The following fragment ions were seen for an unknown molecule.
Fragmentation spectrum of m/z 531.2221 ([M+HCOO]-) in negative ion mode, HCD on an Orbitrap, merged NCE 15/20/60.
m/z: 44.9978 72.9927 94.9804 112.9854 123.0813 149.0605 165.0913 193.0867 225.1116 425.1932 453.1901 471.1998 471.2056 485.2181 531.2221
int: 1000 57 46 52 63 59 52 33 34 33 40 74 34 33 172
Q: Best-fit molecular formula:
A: C27H34O8
Q: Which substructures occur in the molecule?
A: ester, lactone, ketone, alcohol, methoxy, furan
Q: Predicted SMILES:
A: C1C(=O)OC(c2ccoc2)C2(C)CCC3C(=C)C12OC1CC(=O)C(C)(C)C(C(O)C(=O)OC)C13C
Q: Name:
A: Methyl 6-hydroxyangolensate
Q: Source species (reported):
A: Khaya senegalensis, Swietenia mahagoni, among others
